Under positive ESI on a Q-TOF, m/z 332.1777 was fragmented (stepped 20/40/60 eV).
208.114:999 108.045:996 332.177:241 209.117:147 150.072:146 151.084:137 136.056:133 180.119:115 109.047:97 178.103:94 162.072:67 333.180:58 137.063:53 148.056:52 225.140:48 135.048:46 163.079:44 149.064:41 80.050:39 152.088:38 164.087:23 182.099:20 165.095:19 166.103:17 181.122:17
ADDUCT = [M+H]+
FORMULA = C18H22FN3O2
SMILES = Cc1[nH]ccc1C(=O)NC(C)c1cc(F)ccc1N1CCOCC1
NAME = N-{1-[5-fluoro-2-(morpholin-4-yl)phenyl]ethyl}-2-methyl-1H-pyrrole-3-carboxamide
